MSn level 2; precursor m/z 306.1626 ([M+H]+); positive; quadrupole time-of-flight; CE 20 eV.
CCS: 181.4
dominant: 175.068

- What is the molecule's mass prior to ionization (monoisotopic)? 305.1540
- Empirical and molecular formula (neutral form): C16H20FN3O2
- Peak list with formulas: 175.068 C10H8FN2+
- What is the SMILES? OC1(CNCc2cnn(-c3ccc(F)cc3)c2)CCOCC1
